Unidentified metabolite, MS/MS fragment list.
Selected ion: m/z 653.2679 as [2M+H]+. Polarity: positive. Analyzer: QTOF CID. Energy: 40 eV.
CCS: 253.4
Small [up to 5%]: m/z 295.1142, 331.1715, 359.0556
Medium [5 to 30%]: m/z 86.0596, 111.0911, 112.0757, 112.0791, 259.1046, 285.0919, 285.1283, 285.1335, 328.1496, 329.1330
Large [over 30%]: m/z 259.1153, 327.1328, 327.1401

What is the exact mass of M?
326.1300
Which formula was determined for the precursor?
C30H45N4O8S2+
What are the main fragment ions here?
112.0757 C6H10NO+; 111.0911 C6H11N2+; 86.0596 C4H8NO+
Label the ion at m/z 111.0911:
C6H11N2+
Formula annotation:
C15H22N2O4S
Degrees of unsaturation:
6
Functional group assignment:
lactam; methoxy; sulfonamide; benzene ring
Deduced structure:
COCCc1ccc(S(=O)(=O)N2CCNC(=O)CC2C)cc1
